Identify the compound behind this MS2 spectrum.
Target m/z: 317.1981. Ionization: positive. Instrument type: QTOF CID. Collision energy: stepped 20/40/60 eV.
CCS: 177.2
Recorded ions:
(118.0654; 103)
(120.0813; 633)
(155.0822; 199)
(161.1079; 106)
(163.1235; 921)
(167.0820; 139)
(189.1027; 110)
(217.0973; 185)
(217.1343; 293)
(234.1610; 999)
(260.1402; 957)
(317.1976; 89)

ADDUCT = [M+H]+
FORMULA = C17H24N4O2
SMILES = O=C(NCCC(=O)N1CCN(c2ccccc2)CC1)NC1CC1
